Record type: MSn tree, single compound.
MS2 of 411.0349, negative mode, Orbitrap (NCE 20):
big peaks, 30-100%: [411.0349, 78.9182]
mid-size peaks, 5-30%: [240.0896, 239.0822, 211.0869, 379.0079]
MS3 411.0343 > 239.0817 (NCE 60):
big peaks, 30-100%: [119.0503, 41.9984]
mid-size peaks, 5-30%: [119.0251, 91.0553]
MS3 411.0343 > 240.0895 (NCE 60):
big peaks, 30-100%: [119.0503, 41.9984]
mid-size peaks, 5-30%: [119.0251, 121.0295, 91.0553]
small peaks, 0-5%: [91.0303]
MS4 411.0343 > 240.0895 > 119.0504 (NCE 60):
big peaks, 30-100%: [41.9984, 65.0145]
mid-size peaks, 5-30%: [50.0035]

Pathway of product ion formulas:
C20H16BrN2O3- -(C6H5BrO)-> C14H11N2O2-
C20H16BrN2O3- -(C6H4BrO)-> C14H12N2O2- -(C6H5N2O)-> C8H7O-
Selected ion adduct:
[M-H]-
What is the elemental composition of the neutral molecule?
C20H17BrN2O3
Propose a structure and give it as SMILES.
c1(OC)ccc(C(=O)Nc2cccnc2)cc1COc1ccccc1Br
